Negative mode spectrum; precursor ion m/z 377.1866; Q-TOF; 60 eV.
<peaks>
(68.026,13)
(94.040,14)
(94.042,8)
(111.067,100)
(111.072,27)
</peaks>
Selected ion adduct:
[M+Cl]-
Possible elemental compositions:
C18H26N6O (+1.1 ppm), C15H27FN6O2 (-2.2 ppm), C18H34N2S2 (+2.5 ppm), C17H31ClN4O (-4.2 ppm); 26 CHNOPSFCl formulas within 10 ppm
Predicted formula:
C18H26N6O
Structural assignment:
CC(NC(=O)NCC1CCN(Cc2ccccc2)CC1)c1nc[nH]n1
